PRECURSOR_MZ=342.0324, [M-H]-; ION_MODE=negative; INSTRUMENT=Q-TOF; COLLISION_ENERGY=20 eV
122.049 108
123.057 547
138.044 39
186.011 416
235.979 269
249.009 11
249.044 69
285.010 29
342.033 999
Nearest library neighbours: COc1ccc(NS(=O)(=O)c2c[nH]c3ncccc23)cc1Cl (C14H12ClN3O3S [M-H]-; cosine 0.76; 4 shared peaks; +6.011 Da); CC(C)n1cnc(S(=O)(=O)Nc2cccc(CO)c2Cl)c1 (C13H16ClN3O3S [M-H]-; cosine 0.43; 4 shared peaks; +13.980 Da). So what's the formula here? C13H14ClN3O4S. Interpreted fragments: 123.057 C6H7N2O-. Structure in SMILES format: CNC(=O)c1cc(S(=O)(=O)Nc2ccc(OC)c(Cl)c2)c[nH]1.
